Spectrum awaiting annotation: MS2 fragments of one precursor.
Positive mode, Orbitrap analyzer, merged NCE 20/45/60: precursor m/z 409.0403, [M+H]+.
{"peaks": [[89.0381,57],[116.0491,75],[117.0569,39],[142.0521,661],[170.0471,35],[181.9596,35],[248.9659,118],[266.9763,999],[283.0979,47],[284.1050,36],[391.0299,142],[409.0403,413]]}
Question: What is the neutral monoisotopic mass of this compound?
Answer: 408.0334
Question: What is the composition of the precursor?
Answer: C18H14BrN6O+
Question: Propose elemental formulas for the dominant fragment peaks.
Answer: 391.0299 C18H12BrN6+; 248.9659 C10H6BrN2O+; 142.0521 C9H6N2+
Question: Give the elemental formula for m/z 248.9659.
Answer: C10H6BrN2O+
Question: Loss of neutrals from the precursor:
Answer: H2O (water) to 391.0299
Question: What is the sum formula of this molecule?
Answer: C18H13BrN6O
Question: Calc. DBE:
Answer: 15
Question: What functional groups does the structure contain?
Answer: amide, benzene ring, pyridine, pyrazole, aryl bromide
Question: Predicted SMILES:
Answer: O=C(Nc1cn[nH]c1-c1ccccn1)c1ccn(-c2ccc(Br)cc2)n1
